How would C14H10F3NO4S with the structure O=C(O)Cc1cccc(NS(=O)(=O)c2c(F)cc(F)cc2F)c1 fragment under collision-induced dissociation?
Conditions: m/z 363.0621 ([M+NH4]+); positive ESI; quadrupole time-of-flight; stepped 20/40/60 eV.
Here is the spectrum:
151.063  100
106.066  34
300.031  31
328.025  28
216.062  10
236.069  9
209.057  9
107.073  9
188.043  5
78.046  4
189.049  4
363.060  3
